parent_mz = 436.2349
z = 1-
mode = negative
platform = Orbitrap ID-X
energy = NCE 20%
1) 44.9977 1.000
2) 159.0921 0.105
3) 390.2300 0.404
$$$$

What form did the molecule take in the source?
[M+HCOO]-
Neutral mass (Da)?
391.2372
State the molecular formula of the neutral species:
C23H29N5O
From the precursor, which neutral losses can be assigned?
CH2O2 (formic acid from the adduct) to 390.2300
Give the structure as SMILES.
CC(C)(C#N)c1ccc(NC(=O)NC2CCCc3cn(C4CCCC4)nc32)cc1
